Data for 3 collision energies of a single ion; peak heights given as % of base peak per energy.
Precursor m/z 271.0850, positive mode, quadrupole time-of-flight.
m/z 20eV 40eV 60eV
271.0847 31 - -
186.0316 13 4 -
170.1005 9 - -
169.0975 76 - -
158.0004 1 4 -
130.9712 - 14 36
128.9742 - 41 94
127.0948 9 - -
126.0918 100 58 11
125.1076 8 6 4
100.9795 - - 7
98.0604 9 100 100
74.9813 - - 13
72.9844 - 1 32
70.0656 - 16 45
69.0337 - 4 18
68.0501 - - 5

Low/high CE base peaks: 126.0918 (C7H12NO+) / 98.0604 (C5H8NO+).
Question: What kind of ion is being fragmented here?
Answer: [M+H]+
Question: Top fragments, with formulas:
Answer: 186.0316 C8H9ClNO2+, 169.0975 C8H13N2O2+, 128.9742 C5H2ClO2+, 126.0918 C7H12NO+, 98.0604 C5H8NO+, 72.9844 C3H2Cl+, 70.0656 C4H8N+, 69.0337 C4H5O+
Question: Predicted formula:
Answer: C12H15ClN2O3
Question: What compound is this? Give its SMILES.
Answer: O=C(NCCCN1CCCC1=O)c1ccc(Cl)o1
